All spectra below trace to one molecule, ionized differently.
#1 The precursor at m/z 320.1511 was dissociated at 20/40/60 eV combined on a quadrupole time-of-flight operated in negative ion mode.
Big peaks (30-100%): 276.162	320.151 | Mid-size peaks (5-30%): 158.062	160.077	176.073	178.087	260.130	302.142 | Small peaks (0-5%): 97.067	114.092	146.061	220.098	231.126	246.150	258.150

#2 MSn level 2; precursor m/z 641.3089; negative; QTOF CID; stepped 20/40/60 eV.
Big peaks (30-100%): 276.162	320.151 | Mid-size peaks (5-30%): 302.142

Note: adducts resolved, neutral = 321.1584 from 320.1511 as [M-H]-, 321.1581 from 641.3089 as [2M-H]-.
Q: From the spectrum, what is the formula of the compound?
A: C17H23NO5
Q: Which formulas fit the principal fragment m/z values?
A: from the [M-H]- precursor, 302.142 C17H20NO4-; 276.162 C16H22NO3-; 176.073 C10H10NO2-; 160.077 C10H10NO-; 158.062 C10H8NO-
Q: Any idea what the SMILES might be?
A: CC(C)(CC(=O)O)CC(=O)NCc1ccc2c(c1)OCCCO2
Q: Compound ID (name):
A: 4-{[(3,4-dihydro-2H-1,5-benzodioxepin-7-yl)methyl]carbamoyl}-3,3-dimethylbutanoic acid
